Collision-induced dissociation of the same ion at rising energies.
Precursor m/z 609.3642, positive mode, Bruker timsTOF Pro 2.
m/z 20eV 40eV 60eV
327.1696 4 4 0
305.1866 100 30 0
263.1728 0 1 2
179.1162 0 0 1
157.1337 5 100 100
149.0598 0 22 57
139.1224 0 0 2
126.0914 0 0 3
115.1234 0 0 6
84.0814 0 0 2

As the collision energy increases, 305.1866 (C17H25N2O3+) gives way to 157.1337 (C8H17N2O+) as the dominant ion.
- How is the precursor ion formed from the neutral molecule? [2M+H]+
- Write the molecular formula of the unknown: C17H24N2O3
- Which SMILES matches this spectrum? CCc1ccc(C(=O)N(C)CC2CCN(C(C)=O)C2)c(O)c1
